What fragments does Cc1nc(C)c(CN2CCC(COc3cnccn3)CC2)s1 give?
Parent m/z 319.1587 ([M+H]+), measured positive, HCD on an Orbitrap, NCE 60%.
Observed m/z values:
{126.037[100%];85.010[28%];98.096[19%];44.979[5%]}
